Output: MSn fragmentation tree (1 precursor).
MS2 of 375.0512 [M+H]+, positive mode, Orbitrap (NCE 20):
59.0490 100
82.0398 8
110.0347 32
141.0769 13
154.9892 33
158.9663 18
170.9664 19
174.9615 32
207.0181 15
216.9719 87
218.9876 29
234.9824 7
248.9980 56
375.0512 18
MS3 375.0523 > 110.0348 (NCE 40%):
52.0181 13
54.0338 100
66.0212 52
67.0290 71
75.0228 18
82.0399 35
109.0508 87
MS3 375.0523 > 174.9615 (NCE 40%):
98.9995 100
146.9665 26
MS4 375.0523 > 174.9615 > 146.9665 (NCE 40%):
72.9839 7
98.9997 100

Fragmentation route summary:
C13H16ClN4O5S+ -(C9H12ClNO4S)-> C4H4N3O+
C13H16ClN4O5S+ -(C7H12N4O3)-> C6H4ClO2S+ -(CO)-> C5H4ClOS+
1. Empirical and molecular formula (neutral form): C13H15ClN4O5S
2. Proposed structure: COCCOc1ccc(Cl)cc1S(=O)(=O)NC(=O)c1cnnn1C
